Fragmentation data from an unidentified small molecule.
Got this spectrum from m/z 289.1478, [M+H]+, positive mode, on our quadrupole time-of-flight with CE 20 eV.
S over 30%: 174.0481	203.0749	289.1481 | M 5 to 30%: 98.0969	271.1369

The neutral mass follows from [M+H]+ as 289.1478 - 1.0073 = 288.1405 Da.
Neutral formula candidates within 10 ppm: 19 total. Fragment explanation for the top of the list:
C9H19F3N4O3 -1.4 ppm, 100%
C12H18F2N4O2 +2.6 ppm, 100%
C15H17FN4O +6.5 ppm, 100%
Fragment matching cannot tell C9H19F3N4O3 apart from C12H18F2N4O2; the correct formula is C12H18F2N4O2 (+2.6 ppm, RDBE 5).
Observed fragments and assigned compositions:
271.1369 C12H17F2N4O+, loss of water (H2O)
203.0749 C7H9F2N4O+, loss of C5H10O
174.0481 C6H6F2N3O+, loss of C6H13NO
98.0969 C6H12N+, loss of C6H7F2N3O2
Pretty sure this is CC(C)(O)C1CN(C(=O)Nc2cnn(CC(F)F)c2)C1 - formula checks out as C12H18F2N4O2.
Positional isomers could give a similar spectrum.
